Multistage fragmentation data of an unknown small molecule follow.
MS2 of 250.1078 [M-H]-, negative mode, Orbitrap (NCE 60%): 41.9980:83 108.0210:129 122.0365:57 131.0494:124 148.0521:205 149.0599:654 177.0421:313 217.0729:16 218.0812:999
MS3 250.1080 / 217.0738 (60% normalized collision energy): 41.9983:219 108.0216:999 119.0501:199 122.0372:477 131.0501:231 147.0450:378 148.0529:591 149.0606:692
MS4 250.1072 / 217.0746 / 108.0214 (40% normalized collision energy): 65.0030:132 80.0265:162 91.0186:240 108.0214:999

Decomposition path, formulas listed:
C13H16NO4-, minus CH5O gives C12H11NO3-
Formula: C13H17NO4
Smiles: c1(CC=C)cc(OC)c(O)c(C(=O)NCCO)c1
Name: Alibendol
